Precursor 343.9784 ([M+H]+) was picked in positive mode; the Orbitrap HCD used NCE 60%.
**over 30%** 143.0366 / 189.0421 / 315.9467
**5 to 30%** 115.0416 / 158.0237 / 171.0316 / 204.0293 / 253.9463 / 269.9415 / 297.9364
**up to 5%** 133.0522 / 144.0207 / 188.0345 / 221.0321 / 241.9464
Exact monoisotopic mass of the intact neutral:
342.9705
What's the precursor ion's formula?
C12H11INO3+
Product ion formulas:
315.9467 C10H7INO3+, 297.9364 C10H5INO2+, 189.0421 C10H7NO3+, 171.0316 C10H5NO2+, 143.0366 C9H5NO+
What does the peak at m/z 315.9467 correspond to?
C10H7INO3+
What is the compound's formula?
C12H10INO3
Proposed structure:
CCOC(=O)c1c[nH]c2c(I)cccc2c1=O
